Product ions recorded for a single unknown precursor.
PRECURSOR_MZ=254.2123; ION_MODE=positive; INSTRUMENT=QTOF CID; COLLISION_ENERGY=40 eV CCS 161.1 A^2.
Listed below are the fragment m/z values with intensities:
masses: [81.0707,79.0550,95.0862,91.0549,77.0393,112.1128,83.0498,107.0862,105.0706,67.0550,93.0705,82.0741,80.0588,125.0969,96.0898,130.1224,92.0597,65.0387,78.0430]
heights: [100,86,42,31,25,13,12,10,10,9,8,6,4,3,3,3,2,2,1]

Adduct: [M+H]+
Formula: C15H27NO2
Smiles: OC1CCCCCC1NC1CCC12CCOCC2
